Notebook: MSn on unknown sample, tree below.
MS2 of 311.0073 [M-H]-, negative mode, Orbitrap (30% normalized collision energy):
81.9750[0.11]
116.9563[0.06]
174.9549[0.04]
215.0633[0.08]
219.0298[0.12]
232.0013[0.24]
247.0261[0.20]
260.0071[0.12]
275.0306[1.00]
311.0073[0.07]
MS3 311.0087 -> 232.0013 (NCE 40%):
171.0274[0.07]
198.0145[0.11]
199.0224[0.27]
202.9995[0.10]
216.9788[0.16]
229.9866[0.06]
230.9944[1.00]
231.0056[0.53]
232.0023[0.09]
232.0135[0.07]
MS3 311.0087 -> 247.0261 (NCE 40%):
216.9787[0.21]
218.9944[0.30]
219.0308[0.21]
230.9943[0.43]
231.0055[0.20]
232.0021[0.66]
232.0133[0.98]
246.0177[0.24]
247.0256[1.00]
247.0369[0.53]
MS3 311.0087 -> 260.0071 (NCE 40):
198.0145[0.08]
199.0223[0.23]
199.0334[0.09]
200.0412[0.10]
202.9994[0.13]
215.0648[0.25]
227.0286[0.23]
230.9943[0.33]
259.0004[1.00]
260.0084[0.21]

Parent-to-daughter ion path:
C13H12ClN2OS2- -(CH4Cl)-> C12H8N2OS2-
1. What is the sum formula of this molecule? C13H13ClN2OS2
2. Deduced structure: Clc1ccc(C=NNC(=O)c2csc(C)c2CC)s1
